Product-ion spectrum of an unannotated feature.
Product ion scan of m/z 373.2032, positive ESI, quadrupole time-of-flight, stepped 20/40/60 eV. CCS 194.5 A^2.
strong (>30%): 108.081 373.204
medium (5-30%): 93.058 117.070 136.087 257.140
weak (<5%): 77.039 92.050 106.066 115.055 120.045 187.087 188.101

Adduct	[M+H]+
Formula	C23H24N4O
Smiles	c12c(nnn1C)CCC(C(=O)N(c1ccccc1)C1Cc3ccccc3C1)C2
